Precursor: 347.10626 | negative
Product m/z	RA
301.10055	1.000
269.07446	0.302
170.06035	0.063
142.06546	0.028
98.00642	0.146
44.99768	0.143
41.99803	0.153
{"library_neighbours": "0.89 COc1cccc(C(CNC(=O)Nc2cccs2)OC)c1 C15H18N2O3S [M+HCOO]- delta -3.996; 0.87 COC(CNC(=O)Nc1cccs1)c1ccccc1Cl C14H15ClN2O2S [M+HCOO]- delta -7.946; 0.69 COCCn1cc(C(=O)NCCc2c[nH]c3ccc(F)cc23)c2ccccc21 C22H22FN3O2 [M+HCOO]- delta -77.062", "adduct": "[M+HCOO]-", "neutral_mass": "302.1089", "candidate_formulas": "C13H16F2N2O4 (+0.8 ppm), C16H18N2O2S (-2.8 ppm), C10H17F3N2O5 (-3.0 ppm), C14H12F2N6 (-3.6 ppm), C11H21F2O5P (-4.7 ppm); 24 CHNOPSFCl formulas within 5 ppm", "formula": "C16H18N2O2S", "neutral_losses": "CH2O2 (formic acid from the adduct) to 301.10055", "diagnostic_ions": "41.99803 = cyanate", "smiles": "COC1(CNC(=O)Nc2cccs2)Cc2ccccc2C1", "instrument": "Orbitrap ID-X", "collision_energy": "stepped or merged NCE 15/20/60"}
